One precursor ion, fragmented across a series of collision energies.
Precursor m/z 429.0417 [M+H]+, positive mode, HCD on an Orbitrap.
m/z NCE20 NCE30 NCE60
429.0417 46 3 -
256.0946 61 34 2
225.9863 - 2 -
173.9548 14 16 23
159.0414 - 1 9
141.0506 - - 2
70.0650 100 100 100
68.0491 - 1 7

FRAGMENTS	256.0946 C13H13F3NO+; 173.9548 C5H5BrNO+; 70.0650 C4H8N+
FORMULA	C18H16BrF3N2O2
SMILES	O=C(Cc1cccc(C(F)(F)F)c1)N1CCC(Oc2ccc(Br)cn2)C1
NAME	1-{3-[(5-bromopyridin-2-yl)oxy]pyrrolidin-1-yl}-2-[3-(trifluoromethyl)phenyl]ethan-1-one
